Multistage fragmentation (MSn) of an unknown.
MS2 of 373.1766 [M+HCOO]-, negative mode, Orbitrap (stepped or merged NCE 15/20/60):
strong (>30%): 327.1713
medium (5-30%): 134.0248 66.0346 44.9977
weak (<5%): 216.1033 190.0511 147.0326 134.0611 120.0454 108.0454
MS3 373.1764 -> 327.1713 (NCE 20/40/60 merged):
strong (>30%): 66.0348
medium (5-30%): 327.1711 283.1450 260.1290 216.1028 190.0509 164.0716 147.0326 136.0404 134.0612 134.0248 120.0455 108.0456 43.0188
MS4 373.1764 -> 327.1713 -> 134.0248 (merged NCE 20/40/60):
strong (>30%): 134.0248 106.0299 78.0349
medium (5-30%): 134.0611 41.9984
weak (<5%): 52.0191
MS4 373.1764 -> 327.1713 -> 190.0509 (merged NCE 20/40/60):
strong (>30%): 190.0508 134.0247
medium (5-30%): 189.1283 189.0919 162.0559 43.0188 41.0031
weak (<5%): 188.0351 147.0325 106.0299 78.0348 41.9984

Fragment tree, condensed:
C20H25N2O5- -(CH2O2)-> C19H23N2O3- -(C12H19NO)-> C7H4NO2-
C20H25N2O5- -(CH2O2)-> C19H23N2O3- -(C9H15N)-> C10H8NO3-
{"formula": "C19H24N2O3", "smiles": "CC(C)CC(C(=O)Nc1ccc2c(c1)OCCCO2)n1cccc1"}
